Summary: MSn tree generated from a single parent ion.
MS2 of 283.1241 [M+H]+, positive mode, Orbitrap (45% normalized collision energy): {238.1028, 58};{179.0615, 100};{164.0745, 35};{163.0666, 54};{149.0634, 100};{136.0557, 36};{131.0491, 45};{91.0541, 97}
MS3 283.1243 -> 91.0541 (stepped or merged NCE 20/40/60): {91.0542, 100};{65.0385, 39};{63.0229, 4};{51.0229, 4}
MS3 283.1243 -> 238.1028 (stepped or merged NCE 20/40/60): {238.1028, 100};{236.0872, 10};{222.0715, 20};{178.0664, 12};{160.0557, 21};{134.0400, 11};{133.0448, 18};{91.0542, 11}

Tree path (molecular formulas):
C17H16FN2O+ -(C10H9FN2O)-> C7H7+
C17H16FN2O+ -(CH3NO)-> C16H13FN+
formula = C17H15FN2O
smiles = CC1=NC(Cc2ccccc2)C(=O)Nc2ccc(F)cc21
